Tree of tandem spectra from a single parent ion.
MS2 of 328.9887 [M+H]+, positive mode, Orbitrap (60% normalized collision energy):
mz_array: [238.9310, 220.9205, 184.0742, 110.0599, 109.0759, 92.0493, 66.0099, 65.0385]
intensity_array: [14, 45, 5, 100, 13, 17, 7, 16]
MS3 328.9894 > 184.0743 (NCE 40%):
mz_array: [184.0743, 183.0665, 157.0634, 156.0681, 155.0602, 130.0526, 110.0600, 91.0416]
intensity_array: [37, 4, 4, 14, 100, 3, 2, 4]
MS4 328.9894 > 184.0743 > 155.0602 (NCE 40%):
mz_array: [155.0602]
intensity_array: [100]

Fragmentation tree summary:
C10H10IN4O+ -(H2IO)-> C10H8N4+ -(HN2)-> C10H7N2+
1. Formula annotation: C10H9IN4O
2. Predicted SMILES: C(=O)(NCc1ccccn1)c1[nH]ncc1I
